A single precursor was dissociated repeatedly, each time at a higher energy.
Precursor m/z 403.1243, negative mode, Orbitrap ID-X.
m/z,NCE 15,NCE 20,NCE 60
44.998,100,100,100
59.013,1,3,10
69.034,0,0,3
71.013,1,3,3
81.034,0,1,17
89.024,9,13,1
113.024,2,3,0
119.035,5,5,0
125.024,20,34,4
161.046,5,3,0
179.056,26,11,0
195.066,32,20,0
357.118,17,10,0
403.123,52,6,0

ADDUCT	[M+HCOO]-
FRAGMENTS	357.118 C16H21O9-; 195.066 C10H11O4-; 179.056 C6H11O6-; 125.024 C6H5O3-; 89.024 C3H5O3-; 81.034 C5H5O-; 44.998 CHO2-
FORMULA	C16H22O9
NP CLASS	Terpenoids; Monoterpenoids
SMILES	C=CC1C(OC2OC(CO)C(O)C(O)C2O)OC=C2C(=O)OCCC21
NAME	Sweroside
REPORTED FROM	Swertia japonica, Lonicera japonica, Gentiana lutea, Swertia punicea, among others
